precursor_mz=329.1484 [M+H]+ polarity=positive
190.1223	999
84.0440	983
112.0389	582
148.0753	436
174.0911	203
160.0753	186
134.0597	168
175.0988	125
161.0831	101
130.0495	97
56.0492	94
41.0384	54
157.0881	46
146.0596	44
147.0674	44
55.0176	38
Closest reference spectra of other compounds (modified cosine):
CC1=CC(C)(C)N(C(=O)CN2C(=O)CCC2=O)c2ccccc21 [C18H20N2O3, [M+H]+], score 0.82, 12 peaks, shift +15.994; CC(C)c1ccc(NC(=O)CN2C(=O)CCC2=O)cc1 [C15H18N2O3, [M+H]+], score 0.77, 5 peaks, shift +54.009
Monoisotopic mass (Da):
328.1423
Top-ranked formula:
C18H20N2O4
Compound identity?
(2,2,4-trimethyl-1H-quinolin-6-yl) 2-(2,5-dioxopyrrolidin-1-yl)acetate
Proposed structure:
CC1=CC(C)(C)Nc2ccc(OC(=O)CN3C(=O)CCC3=O)cc21
MS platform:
Orbitrap ID-X
Collision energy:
60% (normalized)
